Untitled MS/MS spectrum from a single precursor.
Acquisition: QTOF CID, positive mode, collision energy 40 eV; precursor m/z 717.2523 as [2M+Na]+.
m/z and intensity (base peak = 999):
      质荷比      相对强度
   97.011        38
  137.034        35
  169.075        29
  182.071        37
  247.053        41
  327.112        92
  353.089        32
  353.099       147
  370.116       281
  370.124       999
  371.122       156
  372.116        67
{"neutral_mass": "347.1304", "precursor_ion": "C34H42N6NaO6S2+", "formula": "C17H21N3O3S", "rdbe": "9", "groups": "amide, imide, tertiary amine, urea, benzene ring, thiophene", "smiles": "CN(CCC(=O)NC(N)=O)Cc1ccc(OCc2cccs2)cc1"}
